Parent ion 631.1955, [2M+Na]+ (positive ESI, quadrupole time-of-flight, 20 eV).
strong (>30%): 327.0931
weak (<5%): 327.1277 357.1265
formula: C13H15F3N2O3
precursor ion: C26H30F6N4NaO6+
